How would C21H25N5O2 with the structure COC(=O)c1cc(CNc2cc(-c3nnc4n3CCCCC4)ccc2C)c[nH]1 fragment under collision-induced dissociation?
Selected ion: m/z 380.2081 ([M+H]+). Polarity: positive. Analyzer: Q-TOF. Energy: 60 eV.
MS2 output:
105.058 : 3 [C7H7N+]
106.029 : 11 [C6H4NO+]
131.061 : 4
132.069 : 4
146.073 : 3
186.091 : 23
188.105 : 8
199.099 : 38 [C11H11N4+]
201.112 : 3 [C11H13N4+]
210.102 : 3 [C13H12N3+]
213.114 : 10 [C12H13N4+]
214.121 : 5
214.135 : 3 [C13H16N3+]
215.142 : 3
226.134 : 2 [C14H16N3+]
227.130 : 9 [C13H15N4+]
241.146 : 12 [C14H17N4+]
242.153 : 100
255.161 : 3 [C15H19N4+]
348.183 : 4 [C20H22N5O+]
Ion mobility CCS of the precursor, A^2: 191.6
